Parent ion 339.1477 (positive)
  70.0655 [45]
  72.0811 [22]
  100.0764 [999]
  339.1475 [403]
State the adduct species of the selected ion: [M+H]+. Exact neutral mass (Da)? 338.1397. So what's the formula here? C17H23ClN2O3. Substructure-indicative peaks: 100.0764 = methylene-morpholinium, 70.0655 = pyrrolinium (proline/pyrrolidine immonium). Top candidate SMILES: O=C(CN1CCOCC1)N1CC(CO)C(c2ccc(Cl)cc2)C1. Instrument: Bruker timsTOF Pro 2. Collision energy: stepped 20/40/60 eV. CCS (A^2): 186.7.
